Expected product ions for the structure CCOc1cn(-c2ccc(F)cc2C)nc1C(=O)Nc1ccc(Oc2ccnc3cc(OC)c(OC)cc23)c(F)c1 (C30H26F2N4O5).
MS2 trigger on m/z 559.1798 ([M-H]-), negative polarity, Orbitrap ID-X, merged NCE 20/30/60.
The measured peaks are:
dominant: 190.054 / 531.149 [C28H21F2N4O5-] / 559.178 [C30H25F2N4O5-]
intermediate: 134.041
